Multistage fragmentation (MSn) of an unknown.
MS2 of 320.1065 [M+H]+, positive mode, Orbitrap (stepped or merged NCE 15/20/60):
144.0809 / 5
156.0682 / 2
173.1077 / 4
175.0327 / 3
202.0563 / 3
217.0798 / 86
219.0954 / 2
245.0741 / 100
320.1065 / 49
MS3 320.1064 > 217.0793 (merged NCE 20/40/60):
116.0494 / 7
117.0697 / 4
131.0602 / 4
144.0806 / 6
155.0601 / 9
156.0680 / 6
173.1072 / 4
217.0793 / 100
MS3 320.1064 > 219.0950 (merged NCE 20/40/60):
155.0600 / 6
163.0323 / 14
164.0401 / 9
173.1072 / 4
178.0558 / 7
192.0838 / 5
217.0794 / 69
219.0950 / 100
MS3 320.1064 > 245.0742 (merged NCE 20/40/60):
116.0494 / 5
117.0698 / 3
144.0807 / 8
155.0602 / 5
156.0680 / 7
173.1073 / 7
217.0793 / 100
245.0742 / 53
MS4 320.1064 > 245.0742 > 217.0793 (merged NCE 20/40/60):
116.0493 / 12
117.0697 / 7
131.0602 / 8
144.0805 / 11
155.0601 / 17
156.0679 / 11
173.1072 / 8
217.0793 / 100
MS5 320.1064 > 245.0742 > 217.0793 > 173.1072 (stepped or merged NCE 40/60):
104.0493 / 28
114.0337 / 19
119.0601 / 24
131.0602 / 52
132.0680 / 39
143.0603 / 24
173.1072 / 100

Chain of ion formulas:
C15H18N3O3S+ -(C3H5NO3)-> C12H13N2S+
C15H18N3O3S+ -(C3H3NO3)-> C12H15N2S+
C15H18N3O3S+ -(C2H5NO2)-> C13H13N2OS+ -(CO)-> C12H13N2S+ -(CS)-> C11H13N2+
formula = C15H17N3O3S
smiles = c1c(C#N)c(SCC(=O)NCC(=O)O)nc2c1CCCCC2
